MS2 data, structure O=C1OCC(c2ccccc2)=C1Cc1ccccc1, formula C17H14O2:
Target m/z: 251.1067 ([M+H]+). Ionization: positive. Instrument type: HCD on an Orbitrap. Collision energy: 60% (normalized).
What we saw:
Tall: 91.0540 [C7H7+], 115.0540 [C9H7+], 117.0697 [C9H9+]
Medium: 127.0539 [C10H7+], 128.0617 [C10H8+], 145.0645 [C10H9O+], 189.0696 [C15H9+], 190.0780 [C15H10+], 203.0857 [C16H11+], 204.0933 [C16H12+], 215.0855 [C17H11+]
